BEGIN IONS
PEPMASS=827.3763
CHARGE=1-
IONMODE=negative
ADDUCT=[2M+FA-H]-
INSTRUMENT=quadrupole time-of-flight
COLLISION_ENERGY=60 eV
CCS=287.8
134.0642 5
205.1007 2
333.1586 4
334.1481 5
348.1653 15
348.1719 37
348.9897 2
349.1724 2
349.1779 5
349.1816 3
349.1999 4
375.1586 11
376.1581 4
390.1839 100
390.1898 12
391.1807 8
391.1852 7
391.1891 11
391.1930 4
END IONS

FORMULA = C23H25N3O3
FRAGMENTS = 390.1839 C23H24N3O3-, 348.1719 C21H22N3O2-
SMILES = COc1ccc2[nH]cc(C3CCN(C(=O)c4ccc(NC(C)=O)cc4)CC3)c2c1
NAME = N-{4-[4-(5-methoxy-1H-indol-3-yl)piperidine-1-carbonyl]phenyl}acetamide
